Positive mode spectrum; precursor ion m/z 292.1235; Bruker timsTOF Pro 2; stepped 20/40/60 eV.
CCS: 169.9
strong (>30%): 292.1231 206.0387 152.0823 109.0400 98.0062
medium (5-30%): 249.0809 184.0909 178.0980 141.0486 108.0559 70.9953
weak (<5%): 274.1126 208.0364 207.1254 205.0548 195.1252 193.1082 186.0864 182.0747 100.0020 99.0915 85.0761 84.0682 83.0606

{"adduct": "[M+H]+", "precursor_ion": "C13H18N5OS+", "fragments": "152.0823 C7H10N3O+, 109.0400 C5H5N2O+, 98.0062 C4H4NS+", "formula": "C13H17N5OS", "rdbe": "8", "groups": "amide; tertiary amine; piperazine; pyrazole; thiazole", "smiles": "Cc1cc(C(=O)N2CCN(Cc3cscn3)CC2)[nH]n1", "name": "1-(3-methyl-1H-pyrazole-5-carbonyl)-4-[(1,3-thiazol-4-yl)methyl]piperazine"}
